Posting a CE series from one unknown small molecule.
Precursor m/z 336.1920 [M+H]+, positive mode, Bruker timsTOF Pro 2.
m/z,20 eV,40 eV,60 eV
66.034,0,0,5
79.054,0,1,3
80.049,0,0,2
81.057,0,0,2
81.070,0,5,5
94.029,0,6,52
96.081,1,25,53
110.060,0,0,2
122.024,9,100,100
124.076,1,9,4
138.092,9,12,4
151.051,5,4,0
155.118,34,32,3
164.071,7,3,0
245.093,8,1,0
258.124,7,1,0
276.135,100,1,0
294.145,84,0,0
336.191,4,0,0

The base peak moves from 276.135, C14H18N3O3+, at the lowest energy to 122.024, C6H4NO2+, at the highest.
fragments	294.145 C14H20N3O4+, 276.135 C14H18N3O3+, 155.118 C8H15N2O+, 138.092 C8H12NO+, 122.024 C6H4NO2+, 96.081 C6H10N+, 94.029 C5H4NO+
formula	C17H25N3O4
smiles	CNC(=O)CC1(O)CCCN(C(=O)c2cccnc2OC(C)C)C1
